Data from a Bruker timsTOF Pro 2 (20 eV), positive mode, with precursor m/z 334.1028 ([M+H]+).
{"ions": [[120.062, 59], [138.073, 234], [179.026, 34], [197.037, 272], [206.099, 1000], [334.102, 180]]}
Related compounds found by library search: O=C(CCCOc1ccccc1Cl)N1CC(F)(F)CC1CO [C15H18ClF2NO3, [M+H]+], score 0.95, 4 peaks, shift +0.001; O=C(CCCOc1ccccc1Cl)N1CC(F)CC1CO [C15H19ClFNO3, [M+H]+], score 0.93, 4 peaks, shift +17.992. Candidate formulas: C16H13F6N (+0.9 ppm), C15H18ClF2NO3 (+3.6 ppm), C16H19N3OS2 (-4.3 ppm); 73 CHNOPSFCl formulas within 10 ppm. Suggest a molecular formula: C15H18ClF2NO3. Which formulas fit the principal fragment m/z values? 206.099 C9H14F2NO2+; 197.037 C10H10ClO2+; 179.026 C10H8ClO+; 138.073 C5H10F2NO+; 120.062 C5H8F2N+. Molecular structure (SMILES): O=C(CCCOc1ccc(Cl)cc1)N1CC(F)(F)CC1CO. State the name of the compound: 4-(4-chlorophenoxy)-1-[4,4-difluoro-2-(hydroxymethyl)pyrrolidin-1-yl]butan-1-one.
